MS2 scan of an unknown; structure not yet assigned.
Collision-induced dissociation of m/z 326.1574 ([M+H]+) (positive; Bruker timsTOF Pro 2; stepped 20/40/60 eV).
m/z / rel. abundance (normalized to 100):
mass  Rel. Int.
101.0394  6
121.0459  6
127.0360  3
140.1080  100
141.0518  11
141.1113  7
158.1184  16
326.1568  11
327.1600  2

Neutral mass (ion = [M+H]+): 326.1574 - 1.0073 = 325.1501 Da.
10 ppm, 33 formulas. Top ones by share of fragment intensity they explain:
C12H19N7O4 +0.8 ppm, 90%
C17H21F2NO3 +3.6 ppm, 94%
C11H23N3O8 +4.9 ppm, 86%
Looks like C17H21F2NO3 is the answer: fragments fit, +3.6 ppm, RDBE 7.
Major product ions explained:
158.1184 C8H16NO2+, loss of C9H6F2O
141.0518 C8H7F2+, loss of C9H15NO3
140.1080 C8H14NO+, loss of C9H8F2O2
Substructures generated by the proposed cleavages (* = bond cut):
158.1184 *N1CCCCC1CCC(=O)O
141.0518 *CCc1cc(F)ccc1F
Correct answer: O=C(O)CCC1CCCCN1C(=O)CCc1cc(F)ccc1F with formula C17H21F2NO3
